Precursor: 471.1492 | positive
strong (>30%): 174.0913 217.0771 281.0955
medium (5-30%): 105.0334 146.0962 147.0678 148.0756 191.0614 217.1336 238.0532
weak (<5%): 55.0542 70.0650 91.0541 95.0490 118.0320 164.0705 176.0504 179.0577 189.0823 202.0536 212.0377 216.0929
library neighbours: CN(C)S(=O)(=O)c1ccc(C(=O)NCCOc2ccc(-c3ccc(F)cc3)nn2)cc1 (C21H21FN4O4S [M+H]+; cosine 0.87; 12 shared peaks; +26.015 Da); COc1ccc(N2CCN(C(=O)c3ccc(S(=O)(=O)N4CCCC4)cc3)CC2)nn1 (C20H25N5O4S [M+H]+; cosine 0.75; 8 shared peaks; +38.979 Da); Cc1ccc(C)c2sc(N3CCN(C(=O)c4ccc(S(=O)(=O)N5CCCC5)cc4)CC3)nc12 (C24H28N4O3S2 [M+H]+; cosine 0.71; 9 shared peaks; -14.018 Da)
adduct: [M+H]+
candidate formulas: C19H27F4N2O3PS (+0.7 ppm), C23H23FN4O4S (-1.0 ppm), C15H25ClF2N8O3S (-1.6 ppm), C24H29Cl2FO4 (-1.6 ppm), C12H26ClF3N8O4S (-4.1 ppm); 178 CHNOPSFCl formulas within 5 ppm
formula: C23H23FN4O4S
diagnostic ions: 105.0334 = benzoyl; 70.0650 = pyrrolinium (proline/pyrrolidine immonium)
smiles: O=C(NCCn1nc(-c2ccc(F)cc2)ccc1=O)c1ccc(S(=O)(=O)N2CCCC2)cc1
instrument: Orbitrap ID-X
collision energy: NCE 60
